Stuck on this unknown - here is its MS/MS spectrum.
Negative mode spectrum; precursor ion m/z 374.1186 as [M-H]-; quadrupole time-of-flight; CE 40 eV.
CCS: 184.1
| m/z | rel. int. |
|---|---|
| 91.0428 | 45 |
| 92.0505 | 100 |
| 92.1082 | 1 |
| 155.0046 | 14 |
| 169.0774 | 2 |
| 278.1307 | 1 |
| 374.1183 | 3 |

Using [M-H]-, the arithmetic 374.1186 + 1.0073 gives 375.1259 Da for M.
Against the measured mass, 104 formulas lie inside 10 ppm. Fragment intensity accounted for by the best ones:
C11H21N9O2S2 -0.2 ppm, 99%
C17H19FN5O2P -0.4 ppm, 99%
C16H15F2N7O2 +0.9 ppm, 99%
C18H21N3O4S +1.6 ppm, 99%
C13H16F3N7O3 -2.1 ppm, 99%
Fragment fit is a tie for C18H21N3O4S and C11H21N9O2S2. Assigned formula C18H21N3O4S (+1.6 ppm, RDBE 10).
Sub-formulas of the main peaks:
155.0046 C6H5NO2S-, loss of C12H15N2O2
92.0505 C6H6N-, loss of C12H14N2O4S
91.0428 C6H5N-, loss of C12H15N2O4S
Matched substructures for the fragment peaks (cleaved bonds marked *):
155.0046 *S(=O)(=O)Nc1ccccc1
92.0505 *Nc1ccccc1
91.0428 *Nc1ccccc1
The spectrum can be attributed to 1-(2-methoxypyridine-3-carbonyl)-N-phenylpiperidine-3-sulfonamide, C18H21N3O4S, COc1ncccc1C(=O)N1CCCC(S(=O)(=O)Nc2ccccc2)C1.
